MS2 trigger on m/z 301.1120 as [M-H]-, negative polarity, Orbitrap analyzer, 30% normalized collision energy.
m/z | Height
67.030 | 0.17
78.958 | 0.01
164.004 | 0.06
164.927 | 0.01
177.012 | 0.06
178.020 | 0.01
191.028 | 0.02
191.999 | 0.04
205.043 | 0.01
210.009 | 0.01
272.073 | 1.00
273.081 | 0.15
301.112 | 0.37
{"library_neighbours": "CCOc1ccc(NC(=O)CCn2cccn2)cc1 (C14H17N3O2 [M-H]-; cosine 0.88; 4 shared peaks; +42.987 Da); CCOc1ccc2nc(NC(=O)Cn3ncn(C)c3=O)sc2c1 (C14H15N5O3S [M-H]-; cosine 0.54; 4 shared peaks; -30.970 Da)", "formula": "C15H18N4OS", "neutral_losses": "C2H4 (ethylene) to 273.081", "smiles": "C(CNc1nc2c(OCC)cccc2s1)Cn1ccnc1"}
